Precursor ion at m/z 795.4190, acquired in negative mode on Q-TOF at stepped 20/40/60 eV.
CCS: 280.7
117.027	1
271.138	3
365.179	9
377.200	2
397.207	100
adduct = [2M-H]-
formula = C19H28F2N4O3
precursor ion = C38H55F4N8O6-
smiles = CCC1CN(C(=O)CC2(OC)CCC2)CCC1NC(=O)c1cc(C(F)F)[nH]n1
name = 5-(difluoromethyl)-N-{3-ethyl-1-[2-(1-methoxycyclobutyl)acetyl]piperidin-4-yl}-1H-pyrazole-3-carboxamide
